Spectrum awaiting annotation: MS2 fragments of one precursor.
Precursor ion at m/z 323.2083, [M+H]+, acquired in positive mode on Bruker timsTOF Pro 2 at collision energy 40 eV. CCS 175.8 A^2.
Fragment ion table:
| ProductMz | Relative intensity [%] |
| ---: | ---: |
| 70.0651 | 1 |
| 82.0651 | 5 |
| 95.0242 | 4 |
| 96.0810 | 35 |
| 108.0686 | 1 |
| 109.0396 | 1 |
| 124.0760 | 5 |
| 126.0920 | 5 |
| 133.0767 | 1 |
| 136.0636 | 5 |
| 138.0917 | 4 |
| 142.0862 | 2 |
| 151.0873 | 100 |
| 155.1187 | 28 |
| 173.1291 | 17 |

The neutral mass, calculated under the [M+H]+ assumption, is 323.2083 - 1.0073 = 322.2010 Da.
Accurate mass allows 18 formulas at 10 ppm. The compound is C16H26N4O3 (+1.7 ppm, 6 rings plus double bonds).
Given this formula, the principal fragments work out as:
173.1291 C8H17N2O2+, loss of C8H10N2O
155.1187 C8H15N2O+, loss of C8H12N2O2
151.0873 C8H11N2O+, loss of C8H16N2O2
136.0636 C7H8N2O+, loss of C9H19N2O2
126.0920 C7H12NO+, loss of C9H15N3O2
124.0760 C7H10NO+, loss of C9H17N3O2
96.0810 C6H10N+, loss of C10H17N3O3
95.0242 C4H3N2O+, loss of C12H24N2O2
82.0651 C5H8N+, loss of C11H19N3O3
These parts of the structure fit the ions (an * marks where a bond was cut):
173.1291 *N1CCCC(O)(CC(=O)NC)C1
155.1187 *N1CCCC(*)(CC(=O)NC)C1
151.0873 *C(=O)c1c[nH]nc1C(C)(C)C
95.0242 *C(=O)c1c[nH]nc1*
Conclusion: 2-[1-(3-tert-butyl-1H-pyrazole-4-carbonyl)-3-hydroxypiperidin-3-yl]-N-methylacetamide, C16H26N4O3, CNC(=O)CC1(O)CCCN(C(=O)c2c[nH]nc2C(C)(C)C)C1.
